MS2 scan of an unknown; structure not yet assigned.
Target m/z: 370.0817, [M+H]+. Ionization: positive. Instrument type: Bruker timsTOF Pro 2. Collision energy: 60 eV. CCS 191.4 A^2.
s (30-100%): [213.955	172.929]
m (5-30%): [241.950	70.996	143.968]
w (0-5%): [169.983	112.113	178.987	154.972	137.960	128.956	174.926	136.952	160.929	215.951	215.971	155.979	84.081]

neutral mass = 369.0736
precursor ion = C16H21ClN3OS2+
fragments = 241.950 C9H5ClNOS2+, 213.955 C8H5ClNS2+, 112.113 C7H14N+
formula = C16H20ClN3OS2
rdbe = 8
groups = amide, primary amine, piperidine, thiophene, thiazole, aryl chloride
smiles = Cc1nc(-c2ccc(Cl)s2)sc1C(=O)N1CCCC(C(C)N)C1
